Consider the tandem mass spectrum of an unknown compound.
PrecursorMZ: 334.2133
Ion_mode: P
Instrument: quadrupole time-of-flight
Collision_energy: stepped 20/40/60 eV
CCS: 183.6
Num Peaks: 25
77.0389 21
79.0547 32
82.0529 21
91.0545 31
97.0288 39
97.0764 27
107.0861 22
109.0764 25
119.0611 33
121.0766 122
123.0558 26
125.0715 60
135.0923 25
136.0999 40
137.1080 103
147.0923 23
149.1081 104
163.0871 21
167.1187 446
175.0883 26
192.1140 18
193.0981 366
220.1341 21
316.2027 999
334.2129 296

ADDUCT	[M+H]+
FORMULA	C18H27N3O3
SMILES	CCn1ccnc1C1OCCC1C(=O)NCC1(C2(O)CCC2)CC1
